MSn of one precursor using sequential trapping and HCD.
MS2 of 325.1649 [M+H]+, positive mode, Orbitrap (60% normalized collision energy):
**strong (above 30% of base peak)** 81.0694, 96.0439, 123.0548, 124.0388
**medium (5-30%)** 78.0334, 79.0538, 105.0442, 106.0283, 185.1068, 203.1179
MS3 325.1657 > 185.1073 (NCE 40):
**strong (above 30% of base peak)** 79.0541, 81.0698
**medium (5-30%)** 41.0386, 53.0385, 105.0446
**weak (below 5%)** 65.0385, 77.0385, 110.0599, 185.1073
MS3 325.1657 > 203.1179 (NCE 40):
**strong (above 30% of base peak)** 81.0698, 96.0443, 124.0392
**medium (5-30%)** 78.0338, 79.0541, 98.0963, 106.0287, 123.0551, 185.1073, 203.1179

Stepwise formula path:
C18H21N4O2+ -(C6H8N2O2)-> C12H13N2+
C18H21N4O2+ -(C6H6N2O)-> C12H15N2O+
Question: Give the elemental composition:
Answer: C18H20N4O2
Question: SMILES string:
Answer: O=C(NC1CCCCC1NC(=O)c1ccccn1)c1ccccn1
